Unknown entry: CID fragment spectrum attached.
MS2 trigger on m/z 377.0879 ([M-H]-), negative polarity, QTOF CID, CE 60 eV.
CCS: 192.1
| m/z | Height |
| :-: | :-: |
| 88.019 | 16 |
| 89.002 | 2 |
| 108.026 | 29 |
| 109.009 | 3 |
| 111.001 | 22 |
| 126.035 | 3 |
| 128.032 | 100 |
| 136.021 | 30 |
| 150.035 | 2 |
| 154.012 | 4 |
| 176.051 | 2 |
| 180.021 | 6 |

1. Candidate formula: C19H17ClF2N2O2
2. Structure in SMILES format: O=C(Nc1cc(F)ccc1F)C1CCCN(C(=O)c2ccc(Cl)cc2)C1
